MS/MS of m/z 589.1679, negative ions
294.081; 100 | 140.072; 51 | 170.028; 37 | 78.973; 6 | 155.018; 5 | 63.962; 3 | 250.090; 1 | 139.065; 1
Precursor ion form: [2M-H]-
Neutral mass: 295.0878
From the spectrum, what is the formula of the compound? C14H17NO4S
Precursor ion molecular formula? C28H33N2O8S2-
Main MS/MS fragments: 294.081 C14H16NO4S-; 170.028 C7H8NO2S-; 155.018 C7H7O2S-; 140.072 C7H10NO2-; 78.973 HNO2S-
Canonical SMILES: O=C(O)C1CC1C1CC1NS(=O)(=O)Cc1ccccc1
Exam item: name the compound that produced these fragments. (1RS,1'RS&,2RS,2'RS&)-2'-(phenylmethanesulfonamido)-[1,1'-bi(cyclopropane)]-2-carboxylic acid
Instrument: Bruker timsTOF Pro 2
Energy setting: stepped 20/40/60 eV
CCS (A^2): 226.4
